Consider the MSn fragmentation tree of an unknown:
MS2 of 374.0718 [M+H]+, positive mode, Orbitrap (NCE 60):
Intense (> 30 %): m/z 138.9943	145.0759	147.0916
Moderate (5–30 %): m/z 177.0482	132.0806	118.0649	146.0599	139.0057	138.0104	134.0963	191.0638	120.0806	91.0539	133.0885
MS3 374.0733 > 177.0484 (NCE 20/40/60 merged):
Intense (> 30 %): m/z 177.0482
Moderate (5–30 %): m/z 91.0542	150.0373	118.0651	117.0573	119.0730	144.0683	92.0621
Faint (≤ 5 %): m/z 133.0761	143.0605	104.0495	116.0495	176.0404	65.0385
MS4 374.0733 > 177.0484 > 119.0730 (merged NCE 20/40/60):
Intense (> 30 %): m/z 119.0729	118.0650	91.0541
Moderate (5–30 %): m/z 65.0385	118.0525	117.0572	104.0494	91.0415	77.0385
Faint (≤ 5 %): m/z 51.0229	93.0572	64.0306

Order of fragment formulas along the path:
C18H17ClN3O2S+ -(C9H8ClNO2)-> C9H9N2S+ -(CNS)-> C8H9N+
1. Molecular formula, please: C18H16ClN3O2S
2. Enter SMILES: Cc1ccc(C)c(N2C(=O)CSC2=NNC(=O)c2ccccc2Cl)c1
